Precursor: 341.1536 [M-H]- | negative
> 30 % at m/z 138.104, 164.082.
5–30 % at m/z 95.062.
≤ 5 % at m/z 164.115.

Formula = C17H19FN6O
Fragments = 164.082 C8H10N3O-, 95.062 C5H7N2-
Smiles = c1(-n2cc(NC(=O)NC(C)Cc3cc(C)[nH]n3)cn2)ccccc1F
Instrument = Bruker timsTOF Pro 2
Collision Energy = 20 eV
Ccs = 199.5
